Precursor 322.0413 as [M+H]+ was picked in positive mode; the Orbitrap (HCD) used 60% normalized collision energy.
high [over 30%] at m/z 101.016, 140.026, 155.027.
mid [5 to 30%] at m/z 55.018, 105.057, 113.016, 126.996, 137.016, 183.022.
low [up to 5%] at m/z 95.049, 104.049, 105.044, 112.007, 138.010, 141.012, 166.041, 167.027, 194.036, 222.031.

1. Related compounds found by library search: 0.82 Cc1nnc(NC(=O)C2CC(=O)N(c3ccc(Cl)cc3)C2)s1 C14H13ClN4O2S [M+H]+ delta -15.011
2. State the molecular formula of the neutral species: C14H12ClN3O2S
3. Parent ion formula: C14H13ClN3O2S+
4. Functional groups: amide, lactam, benzene ring, thiazole, aryl chloride
5. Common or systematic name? 1-(3-chlorophenyl)-5-oxo-N-(1,3-thiazol-2-yl)-3-pyrrolidinecarboxamide
6. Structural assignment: O=C(Nc1nccs1)C1CC(=O)N(c2cccc(Cl)c2)C1
